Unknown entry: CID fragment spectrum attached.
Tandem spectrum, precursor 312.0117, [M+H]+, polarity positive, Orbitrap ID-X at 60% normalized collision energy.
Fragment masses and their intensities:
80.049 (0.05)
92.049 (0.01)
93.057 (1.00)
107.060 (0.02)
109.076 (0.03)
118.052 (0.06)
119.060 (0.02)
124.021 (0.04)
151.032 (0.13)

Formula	C13H11Cl2N3S
Smiles	S=C(NCc1ccncc1)Nc1ccc(Cl)cc1Cl
